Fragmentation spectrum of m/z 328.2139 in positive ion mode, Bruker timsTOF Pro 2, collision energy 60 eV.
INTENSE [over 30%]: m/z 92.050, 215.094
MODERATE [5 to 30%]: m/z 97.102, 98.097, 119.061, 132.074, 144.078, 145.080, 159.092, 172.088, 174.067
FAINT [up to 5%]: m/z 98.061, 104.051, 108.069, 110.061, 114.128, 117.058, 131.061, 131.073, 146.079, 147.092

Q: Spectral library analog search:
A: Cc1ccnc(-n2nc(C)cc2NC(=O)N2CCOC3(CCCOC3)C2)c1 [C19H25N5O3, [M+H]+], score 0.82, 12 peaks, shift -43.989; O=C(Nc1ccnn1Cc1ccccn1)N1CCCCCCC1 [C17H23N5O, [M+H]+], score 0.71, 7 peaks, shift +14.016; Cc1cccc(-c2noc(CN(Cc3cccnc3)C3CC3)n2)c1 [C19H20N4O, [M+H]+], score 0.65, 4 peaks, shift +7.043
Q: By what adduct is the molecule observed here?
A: [M+H]+
Q: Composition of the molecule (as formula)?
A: C18H25N5O
Q: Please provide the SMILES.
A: Cc1ccnc(-n2nc(C)cc2NC(=O)N2CC(C)CC2(C)C)c1
Q: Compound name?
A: 2,2,4-trimethyl-N-[3-methyl-1-(4-methylpyridin-2-yl)-1H-pyrazol-5-yl]pyrrolidine-1-carboxamide
